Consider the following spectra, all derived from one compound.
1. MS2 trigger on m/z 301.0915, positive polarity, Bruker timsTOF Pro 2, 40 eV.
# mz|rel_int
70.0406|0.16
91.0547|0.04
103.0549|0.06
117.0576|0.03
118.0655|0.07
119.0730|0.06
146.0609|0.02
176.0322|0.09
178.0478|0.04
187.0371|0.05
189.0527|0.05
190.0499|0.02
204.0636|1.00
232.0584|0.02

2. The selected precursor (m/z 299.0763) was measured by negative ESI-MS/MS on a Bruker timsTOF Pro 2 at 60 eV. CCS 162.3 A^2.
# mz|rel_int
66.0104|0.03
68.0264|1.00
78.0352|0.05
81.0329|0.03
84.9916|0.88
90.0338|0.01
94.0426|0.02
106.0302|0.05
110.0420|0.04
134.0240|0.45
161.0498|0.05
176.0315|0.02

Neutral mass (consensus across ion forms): 300.0842 from 301.0915 as [M+H]+, 300.0836 from 299.0763 as [M-H]-
1. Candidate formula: C12H11F3N4O2
2. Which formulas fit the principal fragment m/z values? from the [M+H]+ precursor, 204.0636 C9H9F3NO+; 178.0478 C7H7F3NO+; 176.0322 C7H5F3NO+; 118.0655 C8H8N+; 70.0406 C2H4N3+
3. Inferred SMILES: CC(C(=O)Nc1ccc(OC(F)(F)F)cc1)n1cncn1
